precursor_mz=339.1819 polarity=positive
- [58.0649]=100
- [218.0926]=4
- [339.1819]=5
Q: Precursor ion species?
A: [M+H]+
Q: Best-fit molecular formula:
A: C19H22N4O2
Q: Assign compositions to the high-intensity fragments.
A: 218.0926 C11H12N3O2+; 58.0649 C3H8N+
Q: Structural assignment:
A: CN(C)Cc1noc2ccc(NC(=O)NCCc3ccccc3)cc12
Q: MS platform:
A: Orbitrap ID-X
Q: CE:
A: NCE 30
